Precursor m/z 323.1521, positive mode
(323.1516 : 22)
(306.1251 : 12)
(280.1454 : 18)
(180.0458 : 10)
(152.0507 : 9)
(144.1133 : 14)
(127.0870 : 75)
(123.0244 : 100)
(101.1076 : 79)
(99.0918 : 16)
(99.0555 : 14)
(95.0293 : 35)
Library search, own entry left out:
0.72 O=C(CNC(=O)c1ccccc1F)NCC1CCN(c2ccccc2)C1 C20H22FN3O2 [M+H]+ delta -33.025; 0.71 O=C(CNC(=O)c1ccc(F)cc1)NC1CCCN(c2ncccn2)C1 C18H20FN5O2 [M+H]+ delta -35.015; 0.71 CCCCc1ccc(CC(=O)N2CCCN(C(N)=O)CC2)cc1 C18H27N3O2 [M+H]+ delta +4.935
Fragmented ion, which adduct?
[M+H]+
Which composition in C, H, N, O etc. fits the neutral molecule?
C15H19FN4O3
Propose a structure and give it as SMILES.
c1(C(=O)NCC(=O)N2CCCN(C(N)=O)CC2)cccc(F)c1
MS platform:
Bruker timsTOF Pro 2
Which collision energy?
stepped 20/40/60 eV
CCS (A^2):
168.7
